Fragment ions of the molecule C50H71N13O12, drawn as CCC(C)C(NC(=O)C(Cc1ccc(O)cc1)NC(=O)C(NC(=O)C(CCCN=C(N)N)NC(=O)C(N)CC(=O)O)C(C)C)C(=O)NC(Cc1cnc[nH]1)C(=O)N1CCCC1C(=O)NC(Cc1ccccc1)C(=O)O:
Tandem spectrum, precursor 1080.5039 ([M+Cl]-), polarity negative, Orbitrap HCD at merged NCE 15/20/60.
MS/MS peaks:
93.0459 344
96.0090 464
113.0721 999
119.0506 406
141.0675 394
147.0453 323
155.0829 665
162.0559 309
169.0990 416
188.1199 364
217.1350 418
261.1255 451
